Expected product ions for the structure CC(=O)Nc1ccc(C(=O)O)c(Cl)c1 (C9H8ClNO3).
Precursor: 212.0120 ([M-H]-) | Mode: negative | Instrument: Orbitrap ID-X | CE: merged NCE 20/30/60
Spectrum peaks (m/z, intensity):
mz,intensity,formula
82.0296,297,
90.0347,184,C6H4N-
126.0115,518,C6H5ClN-
132.0453,228,C8H6NO-
168.0219,999,C8H7ClNO-
212.0118,887,C9H7ClNO3-
